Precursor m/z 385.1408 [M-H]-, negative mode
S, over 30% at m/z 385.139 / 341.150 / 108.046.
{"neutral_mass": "386.1478", "formula": "C20H22N2O6", "fragments": "341.150 C19H21N2O4-, 108.046 C6H6NO-", "smiles": "COc1cc2c(cc1OC)C(CC(=O)O)N(C(=O)c1cccc(=O)n1C)CC2", "instrument": "Bruker timsTOF Pro 2", "collision_energy": "20 eV", "ccs": "197.6"}
